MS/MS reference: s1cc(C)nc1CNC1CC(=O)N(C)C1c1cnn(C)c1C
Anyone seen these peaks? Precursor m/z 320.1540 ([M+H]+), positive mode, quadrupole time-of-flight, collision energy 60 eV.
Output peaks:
x=112.022 y=100 (C5H6NS+) / x=109.077 y=89 (C6H9N2+) / x=133.077 y=60 (C8H9N2+) / x=148.088 y=32 (C8H10N3+) / x=100.022 y=28 (C4H6NS+) / x=72.004 y=24 / x=121.077 y=19 (C7H9N2+) / x=135.092 y=17 (C8H11N2+) / x=70.996 y=16 / x=119.061 y=14 (C7H7N2+) / x=123.093 y=12 (C7H11N2+) / x=106.065 y=12 (C7H8N+) / x=85.012 y=11 / x=112.064 y=10 / x=150.103 y=10 (C8H12N3+) / x=161.072 y=9 (C9H9N2O+) / x=107.061 y=9 (C6H7N2+) / x=83.062 y=9 (C4H7N2+) / x=118.053 y=8 (C7H6N2+) / x=164.120 y=7 (C9H14N3+).
